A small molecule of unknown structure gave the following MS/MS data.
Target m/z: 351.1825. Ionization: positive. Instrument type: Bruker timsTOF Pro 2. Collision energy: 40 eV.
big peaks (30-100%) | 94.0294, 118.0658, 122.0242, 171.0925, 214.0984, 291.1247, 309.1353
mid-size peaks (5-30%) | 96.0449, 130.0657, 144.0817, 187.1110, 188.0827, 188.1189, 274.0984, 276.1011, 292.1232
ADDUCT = [M+H]+
FRAGMENTS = 309.1353 C17H17N4O2+, 291.1247 C17H15N4O+, 214.0984 C12H12N3O+, 118.0658 C8H8N+, 94.0294 C5H4NO+
FORMULA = C20H22N4O2
SMILES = Cc1nn(-c2ccccc2)c(C)c1NC(=O)c1cccc(OC(C)C)n1
